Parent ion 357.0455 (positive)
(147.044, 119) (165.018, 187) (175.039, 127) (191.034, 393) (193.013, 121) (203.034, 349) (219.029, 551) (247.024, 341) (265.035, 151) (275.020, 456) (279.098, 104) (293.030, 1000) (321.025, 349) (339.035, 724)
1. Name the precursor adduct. [M+H]+
2. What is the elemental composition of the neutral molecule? C14H12O11
3. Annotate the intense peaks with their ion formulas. 339.035 C14H11O10+; 293.030 C13H9O8+; 275.020 C13H7O7+; 219.029 C11H7O5+; 191.034 C10H7O4+
4. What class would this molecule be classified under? Benzenoids / Benzene and substituted derivatives
5. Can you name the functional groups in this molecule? carboxylic acid; lactone; phenol; benzene ring
6. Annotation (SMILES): O=C(O)CC(C(=O)O)C1c2c(cc(O)c(O)c2O)C(=O)OC1C(=O)O
7. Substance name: (2R)-2-[(3S)-3-carboxy-5,6,7-trihydroxy-1-oxo-3,4-dihydro-1H-2-benzopyran-4-yl]butanedioic acid
8. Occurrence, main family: Phyllanthaceae
9. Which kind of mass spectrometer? Orbitrap ID-X
10. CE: NCE 15/20/60 merged
